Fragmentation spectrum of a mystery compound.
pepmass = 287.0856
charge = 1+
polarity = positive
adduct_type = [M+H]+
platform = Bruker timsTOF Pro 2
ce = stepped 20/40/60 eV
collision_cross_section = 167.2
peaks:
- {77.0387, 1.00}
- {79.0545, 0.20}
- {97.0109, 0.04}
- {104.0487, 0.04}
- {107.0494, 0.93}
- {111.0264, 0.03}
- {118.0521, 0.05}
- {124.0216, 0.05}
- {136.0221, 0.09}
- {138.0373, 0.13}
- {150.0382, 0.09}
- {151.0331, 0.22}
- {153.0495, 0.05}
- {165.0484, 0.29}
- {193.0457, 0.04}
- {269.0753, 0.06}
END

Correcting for [M+H]+, the parent compound comes out at 287.0856 - 1.0073 = 286.0783 Da.
formula_candidates=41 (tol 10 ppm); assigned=C15H14N2O2S; error=+2.5 ppm; rdbe=10
Interpreting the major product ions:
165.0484 C8H9N2S+, loss of C7H6O2
151.0331 C7H7N2S+, loss of C8H8O2
138.0373 C7H8NS+, loss of C8H7NO2
136.0221 C7H6NS+, loss of C8H9NO2
107.0494 C7H7O+, loss of C8H8N2OS
79.0545 C6H7+, loss of C9H8N2O2S
77.0387 C6H5+, loss of C9H10N2O2S; phenyl
Portions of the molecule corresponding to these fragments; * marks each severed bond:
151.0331 *Nc1sc(C)c(C)c1C#N
138.0373 *c1sc(C)c(C)c1C#N
136.0221 *c1sc(C)c(C)c1C#N
107.0494 *COc1ccccc1
Annotated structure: N-(3-cyano-4,5-dimethylthiophen-2-yl)-2-phenoxyacetamide (C15H14N2O2S), Cc1sc(NC(=O)COc2ccccc2)c(C#N)c1C
